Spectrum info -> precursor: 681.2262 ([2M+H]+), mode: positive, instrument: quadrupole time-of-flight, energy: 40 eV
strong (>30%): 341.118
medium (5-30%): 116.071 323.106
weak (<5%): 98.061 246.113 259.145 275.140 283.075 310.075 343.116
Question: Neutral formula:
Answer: C15H20N2O5S
Question: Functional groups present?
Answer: carboxylic acid; amide; sulfonamide; benzene ring; pyrrolidine
Question: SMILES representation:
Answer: CNS(=O)(=O)c1ccc(CCC(=O)N2CCC(C(=O)O)C2)cc1
